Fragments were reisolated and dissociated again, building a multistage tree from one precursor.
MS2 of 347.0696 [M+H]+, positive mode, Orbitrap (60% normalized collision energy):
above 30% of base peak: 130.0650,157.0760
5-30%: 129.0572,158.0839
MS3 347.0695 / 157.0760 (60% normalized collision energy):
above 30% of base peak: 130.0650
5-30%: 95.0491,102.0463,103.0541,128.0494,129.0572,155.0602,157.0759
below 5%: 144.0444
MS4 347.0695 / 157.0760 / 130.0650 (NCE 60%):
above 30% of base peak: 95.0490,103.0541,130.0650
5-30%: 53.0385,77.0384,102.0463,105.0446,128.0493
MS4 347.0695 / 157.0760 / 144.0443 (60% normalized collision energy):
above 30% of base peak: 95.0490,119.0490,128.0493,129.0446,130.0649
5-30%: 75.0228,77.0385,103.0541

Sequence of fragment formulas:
C16H15N2O5S+, minus C6H6O5S gives C10H9N2+, minus CHN gives C9H8N+
{"formula": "C16H14N2O5S", "smiles": "c1(N(C)S(=O)(=O)c2cc(C(=O)O)oc2C)cccc2cccnc12"}
